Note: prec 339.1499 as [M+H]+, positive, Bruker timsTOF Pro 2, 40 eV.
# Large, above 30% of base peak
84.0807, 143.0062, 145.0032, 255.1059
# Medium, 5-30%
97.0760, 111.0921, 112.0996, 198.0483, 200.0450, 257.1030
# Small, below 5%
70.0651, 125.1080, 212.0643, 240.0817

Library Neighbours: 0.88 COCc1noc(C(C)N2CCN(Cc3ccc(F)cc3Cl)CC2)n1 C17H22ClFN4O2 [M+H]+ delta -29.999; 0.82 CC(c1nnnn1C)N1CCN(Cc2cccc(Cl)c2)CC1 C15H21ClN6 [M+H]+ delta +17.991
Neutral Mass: 338.1422
Formula: C15H20ClFN6
Precursor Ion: C15H21ClFN6+
Fragments: 255.1059 C13H17ClFN2+, 143.0062 C7H5ClF+, 84.0807 C5H10N+
Smiles: CC(c1nnnn1C)N1CCN(Cc2ccc(F)cc2Cl)CC1
